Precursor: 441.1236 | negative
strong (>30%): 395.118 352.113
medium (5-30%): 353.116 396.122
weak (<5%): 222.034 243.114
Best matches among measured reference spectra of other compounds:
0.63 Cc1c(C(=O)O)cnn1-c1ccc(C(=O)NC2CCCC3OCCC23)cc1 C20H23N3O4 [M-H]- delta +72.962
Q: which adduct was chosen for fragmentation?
[M+HCOO]-
Formula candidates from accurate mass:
C20H20N4O3S (-0.5 ppm), C16H22ClN6O2P (+6.0 ppm), C14H28ClF3N2OS2 (-7.5 ppm), C13H14F2N10O3 (+9.0 ppm); 174 CHNOPSFCl formulas within 10 ppm
What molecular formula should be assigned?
C20H20N4O3S
What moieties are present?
amide, benzene ring, pyrrolidine, thiophene
Enter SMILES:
NC(=O)C1(c2ccccc2)CCN(C(=O)CCc2nc(-c3cccs3)no2)C1
What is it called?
3-phenyl-1-{3-[3-(thiophen-2-yl)-1,2,4-oxadiazol-5-yl]propanoyl}pyrrolidine-3-carboxamide
Instrument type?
Bruker timsTOF Pro 2
CE:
20 eV
CCS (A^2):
208.1
